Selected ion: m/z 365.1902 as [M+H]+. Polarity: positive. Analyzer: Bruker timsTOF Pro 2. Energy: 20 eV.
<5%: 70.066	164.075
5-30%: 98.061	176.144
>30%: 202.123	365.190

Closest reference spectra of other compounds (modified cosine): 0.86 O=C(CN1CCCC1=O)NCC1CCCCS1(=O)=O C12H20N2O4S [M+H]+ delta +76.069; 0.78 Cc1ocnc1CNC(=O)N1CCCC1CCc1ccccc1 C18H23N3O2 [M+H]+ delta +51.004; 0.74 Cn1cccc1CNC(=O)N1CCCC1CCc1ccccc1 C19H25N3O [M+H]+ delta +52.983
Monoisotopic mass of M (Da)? 364.1821
Which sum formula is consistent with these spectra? C19H28N2O3S
The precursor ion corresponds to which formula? C19H29N2O3S+
RDBE: 7
Assigned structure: O=C(NCC1CCS(=O)(=O)CC1)N1CCCC1CCc1ccccc1
What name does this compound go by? N-[(1,1-dioxo-1lambda6-thian-4-yl)methyl]-2-(2-phenylethyl)pyrrolidine-1-carboxamide
